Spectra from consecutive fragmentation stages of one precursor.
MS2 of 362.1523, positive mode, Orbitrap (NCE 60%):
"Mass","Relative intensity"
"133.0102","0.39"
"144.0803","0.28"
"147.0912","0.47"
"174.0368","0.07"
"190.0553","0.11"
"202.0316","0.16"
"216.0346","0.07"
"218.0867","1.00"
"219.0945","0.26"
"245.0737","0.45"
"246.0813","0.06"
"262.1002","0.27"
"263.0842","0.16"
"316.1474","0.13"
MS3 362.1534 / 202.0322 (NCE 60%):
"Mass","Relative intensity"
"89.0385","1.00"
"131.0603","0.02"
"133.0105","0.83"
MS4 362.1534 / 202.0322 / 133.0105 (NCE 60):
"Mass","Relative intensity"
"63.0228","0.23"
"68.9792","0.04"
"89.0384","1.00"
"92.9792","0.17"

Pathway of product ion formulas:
C18H24N3O3S+, minus C7H16N2O2 gives C11H8NOS+
- What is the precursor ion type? [M+H]+
- Molecular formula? C18H23N3O3S
- SMILES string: CCCc1cc(-c2nc(CC(=O)NC(C(=O)O)C(C)C)cs2)ccn1
